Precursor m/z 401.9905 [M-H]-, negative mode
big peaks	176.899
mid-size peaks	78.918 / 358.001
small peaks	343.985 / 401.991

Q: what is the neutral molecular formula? C17H14BrN3O2S. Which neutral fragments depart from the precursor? CO2 (carbon dioxide) to 358.001. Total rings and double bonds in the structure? 12. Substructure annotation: carboxylic acid, thioether, benzene ring, aryl bromide. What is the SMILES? O=C(O)CSc1nnc(Br)n1-c1ccc(C2CC2)c2ccccc12. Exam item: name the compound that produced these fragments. Lesinurad. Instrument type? Orbitrap ID-X. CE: 15% (normalized).
